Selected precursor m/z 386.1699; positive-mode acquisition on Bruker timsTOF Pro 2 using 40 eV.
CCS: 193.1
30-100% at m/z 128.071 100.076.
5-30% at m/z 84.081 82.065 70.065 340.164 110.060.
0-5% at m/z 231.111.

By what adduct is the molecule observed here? [M+H]+. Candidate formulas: C11H22F3N9OS (+1.6 ppm), C10H21F2N9O5 (-1.9 ppm), C19H26F2NO3P (+2.0 ppm), C18H22F3N3O3 (+3.4 ppm); 86 CHNOPSFCl formulas within 10 ppm. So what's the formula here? C18H22F3N3O3. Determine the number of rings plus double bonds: 8. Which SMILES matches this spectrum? O=C(O)C1CCCN1CC(=O)N1CCN(c2cccc(C(F)(F)F)c2)CC1. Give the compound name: (2R)-1-(2-oxo-2-{4-[3-(trifluoromethyl)phenyl]piperazin-1-yl}ethyl)pyrrolidine-2-carboxylic acid.
